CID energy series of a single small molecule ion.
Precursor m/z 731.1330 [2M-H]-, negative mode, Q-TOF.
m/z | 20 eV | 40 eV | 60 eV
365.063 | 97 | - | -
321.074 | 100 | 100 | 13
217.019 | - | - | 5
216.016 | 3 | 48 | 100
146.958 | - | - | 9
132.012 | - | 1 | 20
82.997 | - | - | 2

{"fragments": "365.063 C16H17N2O4S2-, 216.016 C8H10NO2S2-, 132.012 C4H6NO2S-", "formula": "C16H18N2O4S2", "smiles": "Cc1ccc(CN(CC2CC2)S(=O)(=O)c2csc(C(=O)O)c2)cn1", "name": "4-[(cyclopropylmethyl)[(6-methylpyridin-3-yl)methyl]sulfamoyl]thiophene-2-carboxylic acid"}
